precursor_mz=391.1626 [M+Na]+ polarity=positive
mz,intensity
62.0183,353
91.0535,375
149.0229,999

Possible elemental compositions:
C21H24N2O4 (-0.6 ppm), C22H25FN2S (+3.1 ppm), C14H21FN8O3 (+3.6 ppm); 33 CHNOPSFCl formulas within 5 ppm
What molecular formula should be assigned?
C21H24N2O4
Which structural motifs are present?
amide; benzene ring
Proposed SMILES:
CC1(C)OC(C(=O)NCc2ccccc2)C(C(=O)NCc2ccccc2)O1
Instrument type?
Orbitrap ID-X
CE:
60% (normalized)
